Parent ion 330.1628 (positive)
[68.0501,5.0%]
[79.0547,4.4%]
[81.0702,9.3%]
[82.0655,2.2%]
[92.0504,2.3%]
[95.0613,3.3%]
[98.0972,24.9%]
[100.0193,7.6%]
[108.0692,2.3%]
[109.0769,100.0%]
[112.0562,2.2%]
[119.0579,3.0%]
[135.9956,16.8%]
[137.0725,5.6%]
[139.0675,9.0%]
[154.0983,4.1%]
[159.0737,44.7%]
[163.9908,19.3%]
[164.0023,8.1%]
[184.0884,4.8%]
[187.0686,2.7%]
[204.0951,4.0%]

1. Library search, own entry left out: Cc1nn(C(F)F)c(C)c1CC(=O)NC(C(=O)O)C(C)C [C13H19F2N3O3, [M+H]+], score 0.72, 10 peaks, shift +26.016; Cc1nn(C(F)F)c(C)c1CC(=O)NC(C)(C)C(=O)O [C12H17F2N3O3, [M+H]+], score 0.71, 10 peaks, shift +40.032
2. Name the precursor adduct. [M+H]+
3. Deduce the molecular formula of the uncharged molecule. C15H21F2N3O3
4. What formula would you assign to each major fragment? 184.0884 C8H11FN3O+, 159.0737 C7H9F2N2+, 98.0972 C6H12N+, 81.0702 C6H9+, 68.0501 C4H6N+
5. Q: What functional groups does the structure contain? carboxylic acid; amide; pyrazole
6. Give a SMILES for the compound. C1CCCCC1(NC(=O)Cc1c(C)nn(C(F)F)c1C)C(=O)O
7. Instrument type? Bruker timsTOF Pro 2
8. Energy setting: 60 eV
9. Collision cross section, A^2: 177.2
